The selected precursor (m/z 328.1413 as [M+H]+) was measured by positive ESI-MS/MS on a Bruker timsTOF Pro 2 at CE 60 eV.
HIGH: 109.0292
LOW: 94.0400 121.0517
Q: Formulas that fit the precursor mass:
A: C11H20F3N5OS (-0.1 ppm), C16H17N5O3 (+2.7 ppm), C16H25NO2S2 (+4.1 ppm), C11H26ClN5S2 (+6.7 ppm), C11H23F2N5S2 (-6.9 ppm); 41 CHNOPSFCl formulas within 10 ppm
Q: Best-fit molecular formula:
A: C16H17N5O3
Q: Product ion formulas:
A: 121.0517 C5H5N4+; 109.0292 C6H5O2+
Q: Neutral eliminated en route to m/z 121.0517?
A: C11H13NO3
Q: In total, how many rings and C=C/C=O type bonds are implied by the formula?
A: 11
Q: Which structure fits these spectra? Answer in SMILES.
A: COC1CC(c2nnc3cnccn23)N(C(=O)c2ccc(C)o2)C1
